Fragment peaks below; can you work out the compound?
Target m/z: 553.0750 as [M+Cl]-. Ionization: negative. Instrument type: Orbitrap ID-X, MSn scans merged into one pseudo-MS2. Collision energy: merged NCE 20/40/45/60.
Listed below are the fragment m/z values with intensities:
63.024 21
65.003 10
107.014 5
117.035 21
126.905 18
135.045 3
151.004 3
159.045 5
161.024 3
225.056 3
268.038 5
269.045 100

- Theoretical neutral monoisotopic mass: 518.1060
- Looking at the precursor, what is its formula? C24H22ClO13-
- Peak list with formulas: 269.045 C15H9O5-, 117.035 C8H5O-, 63.024 C5H3-
- The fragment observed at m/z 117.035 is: C8H5O-
- Mass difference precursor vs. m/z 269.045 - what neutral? C9H13ClO8
- Structurally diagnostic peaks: 151.004 = flavonoid A-ring RDA ion (1,3A-)
- Identify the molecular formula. C24H22O13
- Anyone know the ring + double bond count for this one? 14
- Chemical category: Phenylpropanoids and polyketides > Flavonoids
- Biosynthetic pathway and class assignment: Shikimates and Phenylpropanoids > Flavonoids
- Identify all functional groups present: carboxylic acid, ester, phenol, alcohol, glycoside, benzene ring
- Structure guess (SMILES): O=C(O)CC(=O)OCC1OC(Oc2cc(O)c3c(=O)cc(-c4ccc(O)cc4)oc3c2)C(O)C(O)C1O
- Best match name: 6''-Malonylcosmosiin
